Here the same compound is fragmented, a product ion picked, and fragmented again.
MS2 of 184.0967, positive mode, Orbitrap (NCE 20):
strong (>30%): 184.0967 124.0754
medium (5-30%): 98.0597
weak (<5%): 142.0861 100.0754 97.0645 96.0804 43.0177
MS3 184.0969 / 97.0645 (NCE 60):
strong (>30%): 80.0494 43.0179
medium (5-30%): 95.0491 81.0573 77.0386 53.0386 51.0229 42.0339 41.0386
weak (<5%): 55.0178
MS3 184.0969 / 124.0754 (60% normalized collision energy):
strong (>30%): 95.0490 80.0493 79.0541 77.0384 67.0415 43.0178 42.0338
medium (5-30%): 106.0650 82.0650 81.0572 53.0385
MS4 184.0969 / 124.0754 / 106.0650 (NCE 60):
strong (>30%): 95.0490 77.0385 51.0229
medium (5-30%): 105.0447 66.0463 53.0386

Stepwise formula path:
C9H14NO3+, minus C2H4O2 gives C7H10NO+, minus H2O gives C7H8N+
Question: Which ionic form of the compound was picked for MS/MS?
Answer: [M+H]+
Question: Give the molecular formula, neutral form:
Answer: C9H13NO3
Question: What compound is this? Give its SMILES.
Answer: Cc1noc(C)c1C(C)CC(=O)O
